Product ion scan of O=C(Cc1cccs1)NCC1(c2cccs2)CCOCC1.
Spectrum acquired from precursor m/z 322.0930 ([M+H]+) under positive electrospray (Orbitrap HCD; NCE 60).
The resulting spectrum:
# HIGH, > 30 %
97.011 [C5H5S+]
# MID, 5–30 %
83.049 [C5H7O+]	97.065 [C6H9O+]	99.027 [C5H7S+]	125.006 [C6H5OS+]	126.038 [C6H8NS+]	135.027 [C8H7S+]	137.043 [C8H9S+]
# LOW, ≤ 5 %
55.054 [C4H7+]	67.054 [C5H7+]	69.070 [C5H9+]	79.054 [C6H7+]	84.081 [C5H10N+]	91.054	93.058 [C6H7N+]	96.081 [C6H10N+]	111.027 [C6H7S+]	129.070	148.035 [C9H8S+]	163.058 [C10H11S+]
